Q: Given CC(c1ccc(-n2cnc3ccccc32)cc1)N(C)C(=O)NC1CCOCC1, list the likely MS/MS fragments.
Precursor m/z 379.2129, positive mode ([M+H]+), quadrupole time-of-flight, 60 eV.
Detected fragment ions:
119.073,"9"
194.084,"12"
195.092,"16"
221.107,"93"
222.104,"100"
237.126,"4"
252.150,"12"
Collision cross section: 206.7
